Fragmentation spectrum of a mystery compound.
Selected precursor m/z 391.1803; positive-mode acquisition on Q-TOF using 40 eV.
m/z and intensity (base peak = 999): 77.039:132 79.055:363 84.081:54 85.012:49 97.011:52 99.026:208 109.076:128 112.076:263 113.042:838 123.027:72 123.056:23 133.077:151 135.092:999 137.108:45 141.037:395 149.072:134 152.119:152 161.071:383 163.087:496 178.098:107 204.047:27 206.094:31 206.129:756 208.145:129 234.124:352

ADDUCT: [M+H]+
NEUTRAL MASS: 390.1726
FRAGMENTS: 206.129 C11H16N3O+; 135.092 C8H11N2+; 113.042 C6H9S+
FORMULA: C19H26N4O3S
RDBE: 9
SMILES: CCN1C(=O)CC(C(=O)NC(CO)c2sccc2C)C1c1cnn(C)c1C
